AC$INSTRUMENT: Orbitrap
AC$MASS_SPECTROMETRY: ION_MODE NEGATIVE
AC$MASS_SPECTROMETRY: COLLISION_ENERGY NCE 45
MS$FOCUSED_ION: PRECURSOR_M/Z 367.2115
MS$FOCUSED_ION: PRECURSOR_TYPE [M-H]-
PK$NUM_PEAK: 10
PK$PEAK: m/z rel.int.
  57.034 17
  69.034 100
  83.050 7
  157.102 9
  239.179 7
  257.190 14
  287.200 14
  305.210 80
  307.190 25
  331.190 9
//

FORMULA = C20H32O6
GROUPS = carboxylic acid; alcohol
SMILES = C=C1CCC2C(C)(CO)C(O)CCC2(C)C1CC=C(C(=O)O)C(O)CO
